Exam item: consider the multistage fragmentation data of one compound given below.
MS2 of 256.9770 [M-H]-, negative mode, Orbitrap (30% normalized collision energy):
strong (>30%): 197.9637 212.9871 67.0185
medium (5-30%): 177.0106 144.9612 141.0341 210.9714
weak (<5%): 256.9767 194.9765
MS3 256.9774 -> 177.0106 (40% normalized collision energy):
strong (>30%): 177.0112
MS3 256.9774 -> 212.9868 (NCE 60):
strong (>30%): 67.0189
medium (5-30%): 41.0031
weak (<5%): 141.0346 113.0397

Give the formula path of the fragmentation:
C11H7Cl2O3- -(CHClO2)-> C10H6ClO-
C11H7Cl2O3- -(CO2)-> C10H7Cl2O-
FORMULA	C11H8Cl2O3
SMILES	O=C(O)C1CC1C(=O)c1ccc(Cl)c(Cl)c1
